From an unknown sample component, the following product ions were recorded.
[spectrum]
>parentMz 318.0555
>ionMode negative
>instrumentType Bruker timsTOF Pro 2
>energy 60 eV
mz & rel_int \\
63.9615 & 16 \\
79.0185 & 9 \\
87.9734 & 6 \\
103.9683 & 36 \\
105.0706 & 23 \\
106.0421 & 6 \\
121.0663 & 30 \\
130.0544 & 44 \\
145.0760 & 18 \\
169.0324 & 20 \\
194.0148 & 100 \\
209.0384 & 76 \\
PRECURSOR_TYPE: [M-H]-. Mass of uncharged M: 319.0627. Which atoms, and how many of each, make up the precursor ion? C14H12N3O4S-. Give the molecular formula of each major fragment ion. 169.0324 C8H9O2S-; 105.0706 C8H9-; 63.9615 O2S-. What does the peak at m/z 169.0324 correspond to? C8H9O2S-. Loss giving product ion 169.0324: C6H3N3O2. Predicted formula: C14H13N3O4S. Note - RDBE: 10. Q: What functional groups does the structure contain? aniline nitrogen, sulfonamide, benzene ring, furan. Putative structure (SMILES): CCc1cccc(S(=O)(=O)Nc2nnc(-c3ccco3)o2)c1.
